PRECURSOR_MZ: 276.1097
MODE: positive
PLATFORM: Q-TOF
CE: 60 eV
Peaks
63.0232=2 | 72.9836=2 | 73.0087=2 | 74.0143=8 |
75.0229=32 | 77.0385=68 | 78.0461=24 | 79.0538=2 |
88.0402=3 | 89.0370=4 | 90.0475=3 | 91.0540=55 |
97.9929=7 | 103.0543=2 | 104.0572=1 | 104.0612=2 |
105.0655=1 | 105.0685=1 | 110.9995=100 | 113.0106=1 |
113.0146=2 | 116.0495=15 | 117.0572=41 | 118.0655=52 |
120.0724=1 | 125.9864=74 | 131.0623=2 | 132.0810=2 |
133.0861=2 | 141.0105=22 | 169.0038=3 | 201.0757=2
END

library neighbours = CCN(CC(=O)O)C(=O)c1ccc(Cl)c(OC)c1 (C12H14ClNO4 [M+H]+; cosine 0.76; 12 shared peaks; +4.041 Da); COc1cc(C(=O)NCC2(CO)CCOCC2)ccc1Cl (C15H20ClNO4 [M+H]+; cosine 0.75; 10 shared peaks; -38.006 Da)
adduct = [M+H]+
neutral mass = 275.1018
formula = C12H13N5O3
precursor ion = C12H14N5O3+
diagnostic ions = 77.0385 = phenyl
groups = carboxylic acid; amide; benzene ring
smiles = Cc1ccccc1-c1nnn(CC(=O)NCC(=O)O)n1
name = 2-{2-[5-(2-methylphenyl)-2H-1,2,3,4-tetrazol-2-yl]acetamido}acetic acid
